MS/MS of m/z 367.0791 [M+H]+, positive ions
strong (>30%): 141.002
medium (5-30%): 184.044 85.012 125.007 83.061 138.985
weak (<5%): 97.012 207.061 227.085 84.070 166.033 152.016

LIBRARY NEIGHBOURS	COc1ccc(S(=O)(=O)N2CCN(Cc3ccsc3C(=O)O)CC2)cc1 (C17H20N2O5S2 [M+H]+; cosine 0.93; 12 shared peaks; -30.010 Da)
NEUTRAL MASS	366.0708
CANDIDATE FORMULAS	C16H18N2O4S2 (+2.8 ppm), C15H20ClFO5S (+3.9 ppm), C11H18F3O8P (+7.3 ppm), C13H20ClN2O6P (-8.0 ppm), C10H14F4N2O8 (+8.7 ppm); 159 CHNOPSFCl formulas within 10 ppm
FORMULA	C16H18N2O4S2
SMILES	O=C(O)c1sccc1CN1CCN(S(=O)(=O)c2ccccc2)CC1
INSTRUMENT	Bruker timsTOF Pro 2
COLLISION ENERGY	40 eV
CCS	182.0
